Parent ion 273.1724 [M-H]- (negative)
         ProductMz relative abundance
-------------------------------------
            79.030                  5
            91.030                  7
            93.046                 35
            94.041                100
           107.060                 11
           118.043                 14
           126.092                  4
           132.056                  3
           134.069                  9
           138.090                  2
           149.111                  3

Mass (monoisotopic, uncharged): 274.1794
Formula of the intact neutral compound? C15H22N4O
Major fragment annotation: 126.092 C7H12NO-, 107.060 C6H7N2-, 94.041 C4H4N3-, 93.046 C5H5N2-, 91.030 C5H3N2-, 79.030 C4H3N2-
Compute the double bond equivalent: 7
What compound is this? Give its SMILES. O=C(C1CCCCC1)N1CCC(Nc2cnccn2)C1
Instrument: Bruker timsTOF Pro 2
Which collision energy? 60 eV
CCS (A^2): 173.1
